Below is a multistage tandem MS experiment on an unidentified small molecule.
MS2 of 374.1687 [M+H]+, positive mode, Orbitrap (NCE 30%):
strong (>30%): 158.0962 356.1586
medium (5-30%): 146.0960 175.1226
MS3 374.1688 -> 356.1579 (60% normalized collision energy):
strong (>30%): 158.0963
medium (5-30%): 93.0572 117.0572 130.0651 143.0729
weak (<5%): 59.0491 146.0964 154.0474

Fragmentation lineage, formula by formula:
C17H23F3N3O3+ -(H2O)-> C17H21F3N3O2+
- Formula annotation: C17H22F3N3O3
- Resolved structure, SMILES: CC(C)(NC(=O)C(F)(F)F)C(=O)N1CCC(O)(Cc2ccccn2)CC1
